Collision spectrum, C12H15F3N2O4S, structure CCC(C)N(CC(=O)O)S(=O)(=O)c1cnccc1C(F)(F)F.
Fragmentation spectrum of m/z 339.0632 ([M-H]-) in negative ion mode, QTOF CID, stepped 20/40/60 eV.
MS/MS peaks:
| m/z | INTENSITY [%] | label |
| :--- | :--- | :--- |
| 68.9967 | 2 | CF3- |
| 126.0159 | 2 | C6H2F2N- |
| 146.0224 | 100 | C6H3F3N- |
| 161.1078 | 3 |  |
| 162.0172 | 12 |  |
| 209.9843 | 20 | C6H3F3NO2S- |
| 225.0701 | 3 | C10H13N2O2S- |
| 281.0582 | 6 | C10H12F3N2O2S- |
| 339.0651 | 3 | C12H14F3N2O4S- |
